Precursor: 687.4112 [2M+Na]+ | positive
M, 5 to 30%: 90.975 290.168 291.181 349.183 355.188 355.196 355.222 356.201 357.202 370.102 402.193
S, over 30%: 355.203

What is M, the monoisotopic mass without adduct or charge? 332.2100
Give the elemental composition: C19H28N2O3
Instrument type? Bruker timsTOF Pro 2
CE: 60 eV
Collision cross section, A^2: 267.2
